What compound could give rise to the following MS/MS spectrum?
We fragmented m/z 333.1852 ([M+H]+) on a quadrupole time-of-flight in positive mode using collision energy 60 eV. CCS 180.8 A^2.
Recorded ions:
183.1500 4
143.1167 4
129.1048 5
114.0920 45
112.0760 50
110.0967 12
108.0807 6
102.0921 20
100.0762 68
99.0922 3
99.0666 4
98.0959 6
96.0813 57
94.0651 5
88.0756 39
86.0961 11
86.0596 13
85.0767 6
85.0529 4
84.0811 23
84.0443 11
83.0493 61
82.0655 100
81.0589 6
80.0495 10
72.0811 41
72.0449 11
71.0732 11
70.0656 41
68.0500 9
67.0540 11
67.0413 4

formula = C15H28N2O4S
smiles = CN1CCOC(CN(CC2CC2)S(=O)(=O)CC2CCOC2)C1
